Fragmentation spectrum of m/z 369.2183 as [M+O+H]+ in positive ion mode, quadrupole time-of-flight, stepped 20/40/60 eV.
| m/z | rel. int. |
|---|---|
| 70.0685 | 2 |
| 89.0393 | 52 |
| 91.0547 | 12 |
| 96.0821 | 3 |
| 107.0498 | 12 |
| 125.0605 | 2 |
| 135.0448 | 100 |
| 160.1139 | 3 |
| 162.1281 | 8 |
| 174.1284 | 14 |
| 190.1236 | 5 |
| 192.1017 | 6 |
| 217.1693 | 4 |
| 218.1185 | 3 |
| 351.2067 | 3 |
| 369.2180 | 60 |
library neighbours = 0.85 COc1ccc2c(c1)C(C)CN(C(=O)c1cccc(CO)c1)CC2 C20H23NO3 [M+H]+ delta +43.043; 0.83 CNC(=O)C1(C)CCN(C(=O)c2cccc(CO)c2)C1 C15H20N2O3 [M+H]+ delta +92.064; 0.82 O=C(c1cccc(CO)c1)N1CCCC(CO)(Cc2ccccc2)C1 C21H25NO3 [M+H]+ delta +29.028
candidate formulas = C17H31F3N2S (+0.3 ppm), C22H28N2O2 (+2.9 ppm), C19H32N2O2S (-6.6 ppm); 31 CHNOPSFCl formulas within 10 ppm
formula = C22H28N2O2
fragments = 192.1017 C11H14NO2+; 190.1236 C12H16NO+; 174.1284 C12H16N+; 162.1281 C11H16N+; 135.0448 C8H7O2+; 107.0498 C7H7O+; 91.0547 C7H7+; 89.0393 C7H5+
name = {3-[4-(3-phenylpropyl)-1,4-diazepane-1-carbonyl]phenyl}methanol
smiles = O=C(c1cccc(CO)c1)N1CCCN(CCCc2ccccc2)CC1
